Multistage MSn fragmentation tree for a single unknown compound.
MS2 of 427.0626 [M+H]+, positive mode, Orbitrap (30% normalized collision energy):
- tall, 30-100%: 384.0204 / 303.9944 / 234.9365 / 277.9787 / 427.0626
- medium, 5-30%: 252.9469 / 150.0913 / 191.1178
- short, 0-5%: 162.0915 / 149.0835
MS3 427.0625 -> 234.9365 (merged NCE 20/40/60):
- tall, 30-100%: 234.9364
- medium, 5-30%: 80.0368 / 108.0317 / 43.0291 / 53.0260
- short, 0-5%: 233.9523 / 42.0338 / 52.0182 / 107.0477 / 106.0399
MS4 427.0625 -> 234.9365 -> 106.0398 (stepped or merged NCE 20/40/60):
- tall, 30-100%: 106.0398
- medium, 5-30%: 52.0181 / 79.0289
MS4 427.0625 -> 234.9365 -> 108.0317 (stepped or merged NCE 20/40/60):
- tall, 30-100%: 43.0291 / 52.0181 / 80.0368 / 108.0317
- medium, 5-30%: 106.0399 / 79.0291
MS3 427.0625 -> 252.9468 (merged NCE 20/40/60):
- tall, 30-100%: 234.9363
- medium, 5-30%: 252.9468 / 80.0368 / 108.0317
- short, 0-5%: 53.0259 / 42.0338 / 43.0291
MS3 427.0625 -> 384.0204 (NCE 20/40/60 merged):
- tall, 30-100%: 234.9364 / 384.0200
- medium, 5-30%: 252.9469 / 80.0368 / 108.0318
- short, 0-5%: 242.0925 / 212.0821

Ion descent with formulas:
C16H20IN4O2+ -(C11H16N2O)-> C5H4IN2O+ -(I)-> C5H4N2O+
C16H20IN4O2+ -(C2H5N)-> C14H15IN3O2+
Formula: C16H19IN4O2
Smiles: COc1ccccc1N1CCN(C(=O)c2c(I)cnn2C)CC1
